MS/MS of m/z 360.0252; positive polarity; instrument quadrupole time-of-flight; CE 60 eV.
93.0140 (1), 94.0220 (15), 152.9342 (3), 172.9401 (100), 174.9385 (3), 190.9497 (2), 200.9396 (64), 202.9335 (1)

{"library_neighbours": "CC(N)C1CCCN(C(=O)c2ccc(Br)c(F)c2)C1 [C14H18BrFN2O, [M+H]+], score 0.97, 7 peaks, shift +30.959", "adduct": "[M+H]+", "formula": "C14H15BrFNO4", "fragments": "172.9401 C6H3BrF+; 94.0220 C6H3F+", "rdbe": "7", "smiles": "O=C(O)CN(C(=O)c1ccc(Br)c(F)c1)C1CCOCC1"}
